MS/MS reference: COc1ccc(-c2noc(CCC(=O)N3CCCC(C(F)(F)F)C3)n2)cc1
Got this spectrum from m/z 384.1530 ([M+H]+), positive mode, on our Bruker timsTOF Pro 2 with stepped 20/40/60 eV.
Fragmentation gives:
{236.0898, 100}; {208.0950, 23} = C9H13F3NO+; {180.0637, 14} = C7H9F3NO+; {117.0518, 10} = C6H7F2+; {154.0846, 7} = C6H11F3N+;
{97.0454, 7}; {137.0580, 6} = C6H8F3+; {152.0687, 4} = C6H9F3N+; {77.0200, 3} = C3H3F2+; {384.1522, 3} = C18H21F3N3O3+;
{180.1000, 2} = C8H13F3N+
CCS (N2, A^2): 187.2
